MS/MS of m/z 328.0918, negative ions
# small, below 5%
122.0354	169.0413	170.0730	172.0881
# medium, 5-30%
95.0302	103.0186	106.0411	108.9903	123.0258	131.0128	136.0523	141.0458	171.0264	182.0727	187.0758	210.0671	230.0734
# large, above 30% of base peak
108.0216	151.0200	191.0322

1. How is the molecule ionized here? [M-H]-
2. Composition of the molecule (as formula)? C14H14F3N3O3
3. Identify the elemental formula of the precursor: C14H13F3N3O3-
4. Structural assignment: Cc1cc(NC(=O)COc2ccccc2OCC(F)(F)F)[nH]n1
5. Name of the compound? N-(3-methyl-1H-pyrazol-5-yl)-2-[2-(2,2,2-trifluoroethoxy)phenoxy]acetamide
6. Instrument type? Bruker timsTOF Pro 2
7. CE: 40 eV
8. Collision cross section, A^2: 181.6
